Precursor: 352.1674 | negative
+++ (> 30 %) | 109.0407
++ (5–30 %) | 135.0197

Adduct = [M-H]-
Neutral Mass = 353.1739
Formula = C20H23N3O3
Fragments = 135.0197 C6H3N2O2-, 109.0407 C5H5N2O-
Smiles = Cc1cc(C)cc(C(=O)N2CCCCC2C(=O)Nc2ncccc2O)c1
Instrument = Bruker timsTOF Pro 2
Collision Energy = 40 eV
Ccs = 182.3
